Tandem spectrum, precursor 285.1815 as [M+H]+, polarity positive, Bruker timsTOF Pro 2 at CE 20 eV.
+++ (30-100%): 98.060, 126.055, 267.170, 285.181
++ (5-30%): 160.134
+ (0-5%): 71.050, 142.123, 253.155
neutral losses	H2O (water) to 267.170
formula	C14H24N2O4
name	1-{2-[6-(methoxymethyl)-2,2-dimethylmorpholin-4-yl]-2-oxoethyl}pyrrolidin-2-one
smiles	COCC1CN(C(=O)CN2CCCC2=O)CC(C)(C)O1
